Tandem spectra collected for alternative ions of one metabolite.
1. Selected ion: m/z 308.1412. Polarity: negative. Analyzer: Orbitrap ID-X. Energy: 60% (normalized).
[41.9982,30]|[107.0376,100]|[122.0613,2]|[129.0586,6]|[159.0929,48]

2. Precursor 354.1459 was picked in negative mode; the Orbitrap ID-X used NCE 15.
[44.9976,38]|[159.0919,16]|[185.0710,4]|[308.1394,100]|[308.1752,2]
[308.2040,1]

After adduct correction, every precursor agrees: 309.1485 from 308.1412 as [M-H]-, 309.1477 from 354.1459 as [M+HCOO]-.
Formula	C18H19N3O2
Fragments	from the [M-H]- precursor, 159.0929 C10H11N2-; 129.0586 C9H7N-; 107.0376 C6H5NO-; 41.9982 CNO-
Smiles	COc1ccccc1NC(=O)NCCc1c[nH]c2ccccc12
